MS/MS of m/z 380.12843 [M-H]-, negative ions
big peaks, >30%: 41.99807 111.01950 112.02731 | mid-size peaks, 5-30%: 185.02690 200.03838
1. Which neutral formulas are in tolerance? C20H20ClN5O (+0.2 ppm), C17H23N3O5S (-0.4 ppm), C15H25FNO7P (+1.2 ppm), C13H27F3NO4PS (+1.7 ppm), C10H26ClFN5O5P (+3.4 ppm); 58 CHNOPSFCl formulas within 5 ppm
2. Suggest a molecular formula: C17H23N3O5S
3. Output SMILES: C1CN(S(=O)(=O)c2ccccc2COC)CCC1C1(C)NC(=O)NC1=O
4. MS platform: Orbitrap ID-X
5. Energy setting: 60% (normalized)
